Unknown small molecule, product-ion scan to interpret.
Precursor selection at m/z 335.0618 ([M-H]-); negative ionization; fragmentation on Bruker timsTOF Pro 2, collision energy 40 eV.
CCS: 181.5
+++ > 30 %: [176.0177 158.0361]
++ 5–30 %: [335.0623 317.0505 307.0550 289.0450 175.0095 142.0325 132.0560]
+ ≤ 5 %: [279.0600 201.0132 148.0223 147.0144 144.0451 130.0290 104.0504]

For [M-H]- the neutral molecule weighs 335.0618 + 1.0073 = 336.0691.
Accurate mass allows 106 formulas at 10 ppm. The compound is C17H12N4O2S (+2.9 ppm, 14 rings plus double bonds).
Interpreting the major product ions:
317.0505 C17H9N4OS-, loss of water (H2O)
201.0132 C10H5N2OS-, loss of C7H6N2O
176.0177 C9H6NOS-, loss of C8H5N3O
158.0361 C8H4N3O-, loss of C9H7NOS
147.0144 C8H5NS-, loss of C9H6N3O2
132.0560 C7H6N3-, loss of C10H5NO2S
Substructures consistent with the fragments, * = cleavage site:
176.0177 *c1ccc(-c2cccs2)[nH]c1=O
158.0361 *C(=O)Nc1ccc2[nH]ncc2c1
132.0560 *Nc1ccc2[nH]ncc2c1
The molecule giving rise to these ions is O=C(Nc1ccc2[nH]ncc2c1)c1ccc(-c2cccs2)[nH]c1=O (C17H12N4O2S).
